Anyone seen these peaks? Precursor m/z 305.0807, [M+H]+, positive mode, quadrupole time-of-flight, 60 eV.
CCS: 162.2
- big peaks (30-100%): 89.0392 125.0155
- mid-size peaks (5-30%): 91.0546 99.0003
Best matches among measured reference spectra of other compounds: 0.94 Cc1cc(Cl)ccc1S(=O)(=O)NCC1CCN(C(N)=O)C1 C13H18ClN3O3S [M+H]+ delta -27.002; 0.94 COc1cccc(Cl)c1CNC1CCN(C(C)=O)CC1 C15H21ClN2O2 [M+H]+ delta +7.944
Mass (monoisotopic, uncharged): 304.0727
Formula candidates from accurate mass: C14H13ClN4O2 (+2.4 ppm), C6H18Cl2N8S (-5.9 ppm), C7H9F5N6O2 (+8.9 ppm); 70 CHNOPSFCl formulas within 10 ppm
Q: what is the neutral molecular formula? C14H13ClN4O2
MS2 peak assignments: 125.0155 C7H6Cl+; 99.0003 C5H4Cl+; 91.0546 C7H7+; 89.0392 C7H5+
Is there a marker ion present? 125.0155 = chlorobenzyl; 91.0546 = benzyl/tropylium
Deduced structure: COc1cccc(Cl)c1Cn1cnc2c(cnn2C)c1=O
